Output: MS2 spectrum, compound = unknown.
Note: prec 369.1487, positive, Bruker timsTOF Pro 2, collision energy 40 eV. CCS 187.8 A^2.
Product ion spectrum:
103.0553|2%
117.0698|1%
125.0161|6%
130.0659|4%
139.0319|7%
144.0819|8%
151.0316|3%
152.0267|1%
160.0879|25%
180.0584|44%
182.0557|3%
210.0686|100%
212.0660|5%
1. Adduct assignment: [M+H]+
2. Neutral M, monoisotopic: 368.1404
3. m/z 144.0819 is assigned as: C10H10N+
4. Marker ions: 125.0161 = chlorobenzyl
5. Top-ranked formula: C20H21ClN4O
6. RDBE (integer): 12
7. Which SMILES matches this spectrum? Cn1c(CN2CCOC(c3ccccc3Cl)C2)nnc1-c1ccccc1
